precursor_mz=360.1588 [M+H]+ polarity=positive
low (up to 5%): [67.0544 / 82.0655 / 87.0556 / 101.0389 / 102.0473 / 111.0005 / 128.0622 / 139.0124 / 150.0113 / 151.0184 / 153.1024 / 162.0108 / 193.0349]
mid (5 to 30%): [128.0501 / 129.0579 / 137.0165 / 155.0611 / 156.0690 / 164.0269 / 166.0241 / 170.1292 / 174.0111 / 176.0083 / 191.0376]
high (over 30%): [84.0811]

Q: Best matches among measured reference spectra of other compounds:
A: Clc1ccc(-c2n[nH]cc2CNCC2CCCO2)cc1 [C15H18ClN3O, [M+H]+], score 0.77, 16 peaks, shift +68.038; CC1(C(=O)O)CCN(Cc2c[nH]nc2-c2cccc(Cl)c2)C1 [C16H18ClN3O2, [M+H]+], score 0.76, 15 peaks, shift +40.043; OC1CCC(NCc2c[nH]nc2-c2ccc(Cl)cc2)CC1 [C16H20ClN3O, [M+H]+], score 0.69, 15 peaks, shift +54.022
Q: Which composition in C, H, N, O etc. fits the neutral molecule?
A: C18H22ClN5O
Q: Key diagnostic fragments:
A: 84.0811 = tetrahydropyridinium (piperidine type)
Q: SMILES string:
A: C1CCC(N2CCNC2=O)CN1Cc1c[nH]nc1-c1cccc(Cl)c1
Q: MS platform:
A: Bruker timsTOF Pro 2
Q: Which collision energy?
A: 60 eV
Q: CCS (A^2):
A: 182.1
